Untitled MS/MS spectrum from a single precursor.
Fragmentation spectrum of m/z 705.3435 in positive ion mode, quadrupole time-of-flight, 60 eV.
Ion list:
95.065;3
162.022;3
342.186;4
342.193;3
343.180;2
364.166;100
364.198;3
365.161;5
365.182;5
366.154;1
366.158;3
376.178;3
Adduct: [2M+Na]+
Formula: C16H27N3O3S
Groups: sulfonamide, morpholine, pyrazole
Smiles: Cc1nn(CC(C)C)c(C)c1S(=O)(=O)N1CCOCC12CCC2
